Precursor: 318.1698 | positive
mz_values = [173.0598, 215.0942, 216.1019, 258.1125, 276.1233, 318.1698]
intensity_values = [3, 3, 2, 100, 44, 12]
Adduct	[M+H]+
Formula	C18H23NO4
Fragments	276.1233 C15H18NO4+; 258.1125 C15H16NO3+; 215.0942 C13H13NO2+
Smiles	CC(=O)C1=C(O)C(=O)N(CCCOC(C)C)C1c1ccccc1
Instrument	Orbitrap ID-X
Collision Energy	NCE 15
